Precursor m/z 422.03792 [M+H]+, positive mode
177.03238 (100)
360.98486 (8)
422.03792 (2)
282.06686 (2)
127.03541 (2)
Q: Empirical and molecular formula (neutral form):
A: C17H16BrF4NO2
Q: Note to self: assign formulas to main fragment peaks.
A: 360.98486 C15H10BrF4O+; 177.03238 C8H5F4+
Q: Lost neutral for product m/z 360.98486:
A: C2H7NO
Q: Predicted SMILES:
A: OCCNCc1cc(Br)ccc1OCc1ccc(F)c(C(F)(F)F)c1
Q: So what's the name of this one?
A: USP25/28 inhibitor AZ1
Q: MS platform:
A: Orbitrap ID-X
Q: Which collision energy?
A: merged NCE 20/30/60
